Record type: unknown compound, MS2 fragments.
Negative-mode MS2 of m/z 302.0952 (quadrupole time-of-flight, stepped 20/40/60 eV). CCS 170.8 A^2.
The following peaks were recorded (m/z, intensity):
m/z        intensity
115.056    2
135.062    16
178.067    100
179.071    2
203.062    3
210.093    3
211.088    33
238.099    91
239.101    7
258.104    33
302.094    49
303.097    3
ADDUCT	[M-H]-
NEUTRAL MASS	303.1019
PRECURSOR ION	C15H13FN3O3-
FRAGMENTS	258.104 C14H13FN3O-, 238.099 C14H12N3O-, 211.088 C13H11N2O-, 178.067 C10H9FNO-, 135.062 C9H8F-
NEUTRAL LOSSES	CO2 (carbon dioxide) to 258.104
FORMULA	C15H14FN3O3
RDBE	10
GROUPS	carboxylic acid; amide; benzene ring; pyrazole; aryl fluoride
SMILES	O=C(O)Cn1ccc(NC(=O)C2(c3cccc(F)c3)CC2)n1
